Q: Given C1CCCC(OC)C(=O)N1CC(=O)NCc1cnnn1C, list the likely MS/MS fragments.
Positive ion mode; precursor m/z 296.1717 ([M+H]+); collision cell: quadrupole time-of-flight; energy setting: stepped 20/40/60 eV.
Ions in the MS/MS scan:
296.172 [20%], 268.166 [8%], 184.097 [100%], 156.102 [65%], 128.107 [66%], 98.097 [38%], 96.081 [24%], 95.061 [6%].
Collision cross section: 167.2
